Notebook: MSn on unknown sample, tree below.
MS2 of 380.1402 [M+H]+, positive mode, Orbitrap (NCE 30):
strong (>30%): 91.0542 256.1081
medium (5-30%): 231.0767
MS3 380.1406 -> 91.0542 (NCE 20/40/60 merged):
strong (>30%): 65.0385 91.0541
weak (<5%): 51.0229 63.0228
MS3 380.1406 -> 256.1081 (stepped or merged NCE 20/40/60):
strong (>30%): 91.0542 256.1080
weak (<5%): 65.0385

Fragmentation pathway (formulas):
C21H19FN3O3+ -(C14H12FN3O3)-> C7H7+
C21H19FN3O3+ -(C7H5FO)-> C14H14N3O2+
Which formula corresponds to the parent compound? C21H18FN3O3. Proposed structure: O=C(c1cnc(OCc2ccccc2)cn1)N1CCOc2cccc(F)c2C1.
